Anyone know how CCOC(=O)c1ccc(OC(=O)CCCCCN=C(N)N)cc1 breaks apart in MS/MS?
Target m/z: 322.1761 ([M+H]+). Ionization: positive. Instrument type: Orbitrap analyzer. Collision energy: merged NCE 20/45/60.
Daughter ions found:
41.0385:4% (C3H5+)
43.0290:3% (CH3N2+)
55.0540:4% (C4H7+)
60.0554:3% (CH6N3+)
69.0696:24% (C5H9+)
79.0540:8% (C6H7+)
85.0395:6%
95.0489:10% (C6H7O+)
96.0806:26% (C6H10N+)
114.0912:14%
121.0283:16% (C7H5O2+)
139.0390:5% (C7H7O3+)
139.0863:5% (C7H11N2O+)
212.0467:3%
277.1180:3% (C14H17N2O4+)
322.1760:100% (C16H24N3O4+)
